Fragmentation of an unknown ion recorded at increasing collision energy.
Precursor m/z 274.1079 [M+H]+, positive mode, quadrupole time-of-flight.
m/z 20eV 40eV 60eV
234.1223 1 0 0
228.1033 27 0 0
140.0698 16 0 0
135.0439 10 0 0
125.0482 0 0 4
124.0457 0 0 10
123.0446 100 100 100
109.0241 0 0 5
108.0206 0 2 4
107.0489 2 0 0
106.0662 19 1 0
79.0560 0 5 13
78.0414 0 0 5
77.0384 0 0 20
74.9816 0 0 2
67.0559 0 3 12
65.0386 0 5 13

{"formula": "C15H15NO4", "name": "(2S)-2-[(5-ethylfuran-2-yl)formamido]-2-phenylacetic acid", "smiles": "CCc1ccc(C(=O)NC(C(=O)O)c2ccccc2)o1"}
